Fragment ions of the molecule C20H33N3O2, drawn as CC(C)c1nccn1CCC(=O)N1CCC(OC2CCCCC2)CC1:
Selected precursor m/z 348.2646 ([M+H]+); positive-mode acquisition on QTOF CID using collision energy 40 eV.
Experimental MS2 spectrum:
83.0859/0.020  84.0812/0.098  126.0920/0.030  128.0714/0.103  156.1028/0.042  238.1809/1.000  348.2659/0.057
